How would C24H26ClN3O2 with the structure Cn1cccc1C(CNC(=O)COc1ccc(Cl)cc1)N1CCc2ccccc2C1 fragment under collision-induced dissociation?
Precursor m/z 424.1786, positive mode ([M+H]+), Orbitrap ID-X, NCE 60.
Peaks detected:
Tall: 80.049 [C5H6N+] 94.065 [C6H8N+] 108.081 [C7H10N+] 113.015 [C6H6Cl+] 120.081 [C8H10N+] 122.084 [C7H10N2+] 135.092 [C8H11N2+] 141.010 [C7H6ClO+]
